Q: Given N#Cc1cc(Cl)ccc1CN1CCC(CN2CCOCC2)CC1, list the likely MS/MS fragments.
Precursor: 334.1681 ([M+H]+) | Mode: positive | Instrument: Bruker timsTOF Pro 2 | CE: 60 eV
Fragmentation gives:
# low abundance (below 5%)
100.077 [C5H10NO+],123.995,154.077,180.094
# less abundant (5-30%)
114.034 [C8H4N+],123.000 [C7H4Cl+]
# abundant (above 30% of base peak)
150.011 [C8H5ClN+]
